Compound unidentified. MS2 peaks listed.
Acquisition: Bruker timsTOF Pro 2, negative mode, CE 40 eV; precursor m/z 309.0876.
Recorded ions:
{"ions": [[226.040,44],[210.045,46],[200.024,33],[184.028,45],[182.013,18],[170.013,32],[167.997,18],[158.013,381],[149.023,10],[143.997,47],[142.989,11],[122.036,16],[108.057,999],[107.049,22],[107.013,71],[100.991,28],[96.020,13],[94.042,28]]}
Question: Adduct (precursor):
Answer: [M-H]-
Question: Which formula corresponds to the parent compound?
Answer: C12H15ClN6O2
Question: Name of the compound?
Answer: 5-chloro-2-methoxy-N-{[(2R,5S)-5-(1H-1,2,4-triazol-5-yl)oxolan-2-yl]methyl}pyrimidin-4-amine
Question: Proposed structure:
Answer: c1(OC)ncc(Cl)c(NCC2CCC(c3ncn[nH]3)O2)n1
